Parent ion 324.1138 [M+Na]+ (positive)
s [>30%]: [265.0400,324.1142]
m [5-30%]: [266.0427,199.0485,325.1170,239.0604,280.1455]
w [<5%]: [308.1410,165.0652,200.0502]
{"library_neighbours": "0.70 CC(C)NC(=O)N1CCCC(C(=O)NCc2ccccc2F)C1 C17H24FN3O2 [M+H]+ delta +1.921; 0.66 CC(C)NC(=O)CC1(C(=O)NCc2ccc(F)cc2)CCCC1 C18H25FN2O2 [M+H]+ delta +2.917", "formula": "C13H17F2N3O3", "smiles": "CC(C)NC(=O)NC(=O)CNc1ccccc1OC(F)F", "instrument": "Bruker timsTOF Pro 2", "collision_energy": "20 eV", "ccs": "175.8"}
